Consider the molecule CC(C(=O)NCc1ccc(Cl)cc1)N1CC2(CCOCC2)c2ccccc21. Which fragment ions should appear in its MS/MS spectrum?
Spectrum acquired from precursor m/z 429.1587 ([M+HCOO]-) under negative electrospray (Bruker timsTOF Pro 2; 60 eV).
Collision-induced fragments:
S (> 30 %) at m/z 158.097 [C11H12N-] 170.098 [C12H12N-] 188.108 [C12H14NO-].
M (5–30 %) at m/z 130.066 [C9H8N-] 138.011 [C7H5ClN-] 142.066 [C10H8N-] 143.075 [C10H9N-] 144.082 [C10H10N-] 155.075 [C11H9N-] 156.081 [C11H10N-] 157.053 166.007 [C8H5ClNO-] 171.067 186.092 [C12H12NO-] 194.037 [C10H9ClNO-] 383.153 [C22H24ClN2O2-].
W (≤ 5 %) at m/z 111.001 [C6H4Cl-] 135.996 164.999 190.020.
